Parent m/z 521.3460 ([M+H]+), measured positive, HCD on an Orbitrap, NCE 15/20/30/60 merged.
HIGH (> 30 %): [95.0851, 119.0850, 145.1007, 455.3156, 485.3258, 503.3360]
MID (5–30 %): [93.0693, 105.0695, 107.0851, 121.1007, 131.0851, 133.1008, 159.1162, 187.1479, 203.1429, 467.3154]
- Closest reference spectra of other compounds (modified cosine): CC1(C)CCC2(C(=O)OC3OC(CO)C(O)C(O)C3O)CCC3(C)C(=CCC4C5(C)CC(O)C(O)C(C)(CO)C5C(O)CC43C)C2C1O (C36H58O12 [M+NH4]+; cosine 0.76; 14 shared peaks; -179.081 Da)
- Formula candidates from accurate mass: C27H48N6S2 (+1.0 ppm), C30H48O7 (-2.5 ppm), C23H48N6O5S (-3.8 ppm), C28H48ClF3N2O (-3.8 ppm); 53 CHNOPSFCl formulas within 5 ppm
- Formula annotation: C30H48O7
- Major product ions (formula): 503.3360 C30H47O6+; 485.3258 C30H45O5+; 455.3156 C29H43O4+; 145.1007 C11H13+; 119.0850 C9H11+; 107.0851 C8H11+; 105.0695 C8H9+; 95.0851 C7H11+
- From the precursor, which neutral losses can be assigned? H2O (water) to 503.3360; H4O2 (two waters) to 485.3258
- How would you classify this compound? Lipids and lipid-like molecules / Prenol lipids
- Substructures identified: carboxylic acid, alcohol
- State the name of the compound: Platicodigenin
- SMILES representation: CC1(C)CCC2(C(=O)O)C(O)CC3(C)C(=CCC4C5(C)CC(O)C(O)C(CO)(CO)C5CCC43C)C2C1
- Organism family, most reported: Campanulaceae
